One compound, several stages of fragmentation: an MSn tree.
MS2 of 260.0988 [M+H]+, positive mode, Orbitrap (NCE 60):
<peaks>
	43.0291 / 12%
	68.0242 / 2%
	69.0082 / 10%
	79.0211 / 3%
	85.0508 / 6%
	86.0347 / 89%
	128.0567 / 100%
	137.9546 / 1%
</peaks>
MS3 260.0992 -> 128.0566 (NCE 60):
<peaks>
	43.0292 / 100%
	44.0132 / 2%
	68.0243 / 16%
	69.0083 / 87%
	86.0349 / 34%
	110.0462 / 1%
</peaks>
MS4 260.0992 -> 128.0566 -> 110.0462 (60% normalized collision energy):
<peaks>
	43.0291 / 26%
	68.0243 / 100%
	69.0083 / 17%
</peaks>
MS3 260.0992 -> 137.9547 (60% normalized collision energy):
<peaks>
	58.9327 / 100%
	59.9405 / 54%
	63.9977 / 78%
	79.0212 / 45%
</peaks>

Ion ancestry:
C8H14N5O5+ -(C5H8O4)-> C3H6N5O+ -(H2O)-> C3H4N5+
formula	C8H13N5O5
smiles	Nc1nc(N)n(C2OC(CO)C(O)C2O)c(=O)n1
name	6-Amino-5-azacytidine
